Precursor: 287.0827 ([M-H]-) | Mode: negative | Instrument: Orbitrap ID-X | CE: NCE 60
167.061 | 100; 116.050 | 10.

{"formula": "C18H12N2O2", "groups": "carboxylic acid; nitrile; benzene ring; indole", "smiles": "N#CC(=Cc1cn(-c2ccccc2)c2ccccc12)C(=O)O"}
